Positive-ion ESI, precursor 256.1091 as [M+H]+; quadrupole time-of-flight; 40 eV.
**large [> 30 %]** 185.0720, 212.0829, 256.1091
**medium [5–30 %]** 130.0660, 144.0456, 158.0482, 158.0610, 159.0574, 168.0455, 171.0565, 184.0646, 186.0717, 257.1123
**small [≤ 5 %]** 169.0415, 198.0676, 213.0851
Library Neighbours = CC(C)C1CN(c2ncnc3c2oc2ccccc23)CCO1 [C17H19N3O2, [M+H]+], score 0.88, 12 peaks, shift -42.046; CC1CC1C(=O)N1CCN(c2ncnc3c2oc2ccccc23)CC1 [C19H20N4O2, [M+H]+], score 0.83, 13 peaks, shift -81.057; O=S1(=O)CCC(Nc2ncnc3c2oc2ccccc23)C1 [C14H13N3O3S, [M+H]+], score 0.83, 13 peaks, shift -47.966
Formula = C14H13N3O2
Fragments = 212.0829 C12H10N3O+; 198.0676 C11H8N3O+; 171.0565 C10H7N2O+; 169.0415 C10H5N2O+
Smiles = O1CCN(c2ncnc3c2oc2ccccc23)CC1
